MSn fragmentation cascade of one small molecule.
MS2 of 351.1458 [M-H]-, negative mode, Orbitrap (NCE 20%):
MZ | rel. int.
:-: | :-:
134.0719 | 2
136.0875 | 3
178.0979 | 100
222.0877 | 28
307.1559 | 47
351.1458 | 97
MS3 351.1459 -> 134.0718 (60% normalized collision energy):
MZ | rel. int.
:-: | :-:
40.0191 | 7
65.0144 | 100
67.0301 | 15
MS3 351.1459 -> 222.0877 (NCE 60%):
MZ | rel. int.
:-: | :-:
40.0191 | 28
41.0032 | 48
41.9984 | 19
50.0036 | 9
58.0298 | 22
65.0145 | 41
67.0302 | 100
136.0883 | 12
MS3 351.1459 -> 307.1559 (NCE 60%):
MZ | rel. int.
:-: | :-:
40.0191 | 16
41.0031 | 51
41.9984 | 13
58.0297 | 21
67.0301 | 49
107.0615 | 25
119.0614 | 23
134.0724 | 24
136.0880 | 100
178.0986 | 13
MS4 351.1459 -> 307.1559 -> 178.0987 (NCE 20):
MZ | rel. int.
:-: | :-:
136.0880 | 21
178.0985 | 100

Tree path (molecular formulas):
C19H19N4O3- -(C12H11NO3)-> C7H8N3-
C19H19N4O3- -(C9H7N)-> C10H12N3O3-
C19H19N4O3- -(CO2)-> C18H19N4O- -(C9H7N)-> C9H12N3O-
1. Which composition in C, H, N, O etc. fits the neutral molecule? C19H20N4O3
2. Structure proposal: CC1Cn2nc(C(=O)O)cc2CN1C(=O)CCc1c[nH]c2ccccc12
